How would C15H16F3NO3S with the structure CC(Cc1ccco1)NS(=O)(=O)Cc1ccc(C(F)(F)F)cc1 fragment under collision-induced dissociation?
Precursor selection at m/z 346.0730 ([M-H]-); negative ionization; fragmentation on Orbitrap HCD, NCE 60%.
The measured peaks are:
63.9619 : 0.30 <O2S->
64.9697 : 1.00 <HO2S->
77.9649 : 0.04 <NO2S->
77.9775 : 0.03 <CH2O2S->
78.9727 : 0.18 <HNO2S->
79.9568 : 0.05 <O3S->
104.9883 : 0.03 <C2H3NO2S->
105.9962 : 0.30 <C2H4NO2S->
145.0262 : 0.03 <C7H4F3->
159.0418 : 0.15 <C8H6F3->
180.0622 : 0.03
238.0146 : 0.02
